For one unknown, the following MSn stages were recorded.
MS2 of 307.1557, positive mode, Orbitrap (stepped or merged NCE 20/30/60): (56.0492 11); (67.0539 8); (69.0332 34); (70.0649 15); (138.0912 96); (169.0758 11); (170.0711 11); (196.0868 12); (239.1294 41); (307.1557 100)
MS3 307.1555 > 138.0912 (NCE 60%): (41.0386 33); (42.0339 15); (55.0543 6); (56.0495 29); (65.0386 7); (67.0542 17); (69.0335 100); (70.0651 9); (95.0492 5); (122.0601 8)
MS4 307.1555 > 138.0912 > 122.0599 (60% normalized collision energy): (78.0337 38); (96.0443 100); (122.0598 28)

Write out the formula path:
C18H19N4O+ -(C10H7N3)-> C8H12NO+ -(CH4)-> C7H8NO+
Adduct	[M+H]+
Formula	C18H18N4O
Smiles	N#Cc1cnc2ccccc2c1N1CCN(C(=O)C2CC2)CC1
